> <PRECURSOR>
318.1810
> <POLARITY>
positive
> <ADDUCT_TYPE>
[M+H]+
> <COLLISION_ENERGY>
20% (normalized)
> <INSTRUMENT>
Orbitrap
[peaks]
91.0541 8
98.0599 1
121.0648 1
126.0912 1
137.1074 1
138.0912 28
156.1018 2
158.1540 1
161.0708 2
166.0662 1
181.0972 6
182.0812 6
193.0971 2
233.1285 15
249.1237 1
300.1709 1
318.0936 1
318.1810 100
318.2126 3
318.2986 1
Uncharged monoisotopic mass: 317.1739
What's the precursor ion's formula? C17H24N3O3+
Which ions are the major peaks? 233.1285 C13H17N2O2+; 181.0972 C9H13N2O2+; 138.0912 C8H12NO+; 91.0541 C7H7+
State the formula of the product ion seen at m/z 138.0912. C8H12NO+
Loss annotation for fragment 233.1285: C4H7NO
Which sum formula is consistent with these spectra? C17H23N3O3
Double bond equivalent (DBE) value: 8
List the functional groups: amide; lactam; pyrrolidine
Which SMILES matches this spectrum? O=C(c1coc(C2CCCC2)n1)N1CCC(N2CCCC2=O)C1
